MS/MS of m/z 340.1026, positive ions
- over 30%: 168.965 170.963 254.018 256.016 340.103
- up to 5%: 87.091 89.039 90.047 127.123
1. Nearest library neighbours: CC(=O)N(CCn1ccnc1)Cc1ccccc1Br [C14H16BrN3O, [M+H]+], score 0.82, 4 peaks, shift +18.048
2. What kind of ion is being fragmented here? [M+H]+
3. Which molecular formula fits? C15H22BrN3O
4. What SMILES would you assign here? c1(CC(=O)NCCCN2CCNCC2)ccccc1Br
5. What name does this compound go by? 2-(2-bromophenyl)-N-[3-(piperazin-1-yl)propyl]acetamide
6. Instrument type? Bruker timsTOF Pro 2
7. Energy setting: stepped 20/40/60 eV
8. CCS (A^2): 166.9
